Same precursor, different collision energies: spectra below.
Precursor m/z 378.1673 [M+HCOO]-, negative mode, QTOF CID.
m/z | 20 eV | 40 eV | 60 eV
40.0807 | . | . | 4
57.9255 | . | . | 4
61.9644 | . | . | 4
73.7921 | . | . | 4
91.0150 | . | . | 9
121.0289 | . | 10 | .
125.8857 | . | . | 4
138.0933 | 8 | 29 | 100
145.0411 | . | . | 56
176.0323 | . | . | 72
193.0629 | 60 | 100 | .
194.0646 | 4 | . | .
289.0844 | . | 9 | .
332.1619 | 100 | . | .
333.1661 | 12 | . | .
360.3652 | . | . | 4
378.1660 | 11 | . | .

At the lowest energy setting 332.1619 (C17H22N3O4-) is the base peak; at the highest, 138.0933 (C8H12NO-) is.
Top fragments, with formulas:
332.1619 C17H22N3O4-; 193.0629 C9H9N2O3-; 145.0411 C8H5N2O-; 138.0933 C8H12NO-; 121.0289 C7H5O2-
Neutral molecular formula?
C17H23N3O4
Any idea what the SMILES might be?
CC(C)(C)N1CC(NC(=O)NCc2ccc3c(c2)OCO3)CC1=O
